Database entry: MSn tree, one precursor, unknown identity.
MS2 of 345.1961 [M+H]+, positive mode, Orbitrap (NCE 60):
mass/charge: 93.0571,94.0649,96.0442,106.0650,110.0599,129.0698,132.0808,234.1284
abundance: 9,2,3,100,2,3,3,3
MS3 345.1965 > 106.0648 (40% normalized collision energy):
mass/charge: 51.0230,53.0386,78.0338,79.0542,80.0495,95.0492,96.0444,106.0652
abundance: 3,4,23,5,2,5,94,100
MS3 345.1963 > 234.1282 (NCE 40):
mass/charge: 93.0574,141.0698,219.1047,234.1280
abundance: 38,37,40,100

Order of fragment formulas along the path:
C23H25N2O+ -(C16H17NO)-> C7H8N+
C23H25N2O+ -(C6H9NO)-> C17H16N+
- Neutral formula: C23H24N2O
- Enter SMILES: CC(CCc1ccccn1)(CCc1ccccn1)C(=O)c1ccccc1
